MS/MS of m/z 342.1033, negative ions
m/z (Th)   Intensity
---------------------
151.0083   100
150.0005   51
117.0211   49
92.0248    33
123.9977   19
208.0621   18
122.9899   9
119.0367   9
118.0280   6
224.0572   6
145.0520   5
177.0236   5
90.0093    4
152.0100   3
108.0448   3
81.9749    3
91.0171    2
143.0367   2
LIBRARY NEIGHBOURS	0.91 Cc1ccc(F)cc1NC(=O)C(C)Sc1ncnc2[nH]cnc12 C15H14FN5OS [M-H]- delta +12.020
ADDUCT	[M-H]-
FORMULA	C16H17N5O2S
FRAGMENTS	177.0236 C7H5N4S-; 151.0083 C5H3N4S-; 119.0367 C5H3N4-; 117.0211 C5HN4-; 108.0448 C6H6NO-
SMILES	CCOc1ccccc1NC(=O)C(C)Sc1ncnc2[nH]cnc12
INSTRUMENT	Bruker timsTOF Pro 2
COLLISION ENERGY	60 eV
CCS	175.4
